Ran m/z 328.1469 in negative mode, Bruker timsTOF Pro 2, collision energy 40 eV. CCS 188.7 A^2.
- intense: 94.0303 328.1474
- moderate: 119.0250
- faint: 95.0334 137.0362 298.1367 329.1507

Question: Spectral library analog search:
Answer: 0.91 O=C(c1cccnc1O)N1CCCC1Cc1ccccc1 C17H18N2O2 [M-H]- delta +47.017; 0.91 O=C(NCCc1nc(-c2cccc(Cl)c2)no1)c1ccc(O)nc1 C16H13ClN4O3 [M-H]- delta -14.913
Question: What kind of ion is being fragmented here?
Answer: [M-H]-
Question: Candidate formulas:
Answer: C9H22F2N7O2P (+0.3 ppm), C18H20FN3O2 (+0.7 ppm), C18H23N3OS (-6.1 ppm); 39 CHNOPSFCl formulas within 10 ppm
Question: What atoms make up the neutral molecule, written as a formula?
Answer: C18H20FN3O2
Question: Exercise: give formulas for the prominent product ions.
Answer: 137.0362 C6H5N2O2-, 119.0250 C6H3N2O-, 94.0303 C5H4NO-
Question: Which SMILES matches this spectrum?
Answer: Cc1cc(F)ccc1N1CCCC(NC(=O)c2ccc(O)nc2)C1
